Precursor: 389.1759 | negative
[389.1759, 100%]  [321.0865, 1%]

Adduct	[M-H]-
Neutral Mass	390.1831
Candidate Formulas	C25H26O4 (+0.2 ppm), C19H27N4O3P (+2.8 ppm), C10H25ClF2N10O2 (+3.4 ppm), C26H27FS (+3.7 ppm), C11H31N6O5PS (+4.5 ppm); 50 CHNOPSFCl formulas within 5 ppm
Formula	C25H26O4
Instrument	Orbitrap ID-X
Collision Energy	NCE 20
